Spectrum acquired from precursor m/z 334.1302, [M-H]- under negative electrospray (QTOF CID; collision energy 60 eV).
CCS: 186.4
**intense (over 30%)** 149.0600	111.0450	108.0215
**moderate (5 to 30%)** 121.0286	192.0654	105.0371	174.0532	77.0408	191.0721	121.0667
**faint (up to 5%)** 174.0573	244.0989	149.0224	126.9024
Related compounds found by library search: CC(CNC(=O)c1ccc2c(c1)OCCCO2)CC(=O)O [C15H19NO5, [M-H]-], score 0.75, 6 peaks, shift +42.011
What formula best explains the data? C17H21NO6
Which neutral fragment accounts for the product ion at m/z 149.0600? C8H11NO4
Groups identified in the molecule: carboxylic acid, amide, benzene ring
What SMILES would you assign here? O=C(O)CC1(NC(=O)c2ccc3c(c2)OCCCO3)CCOCC1
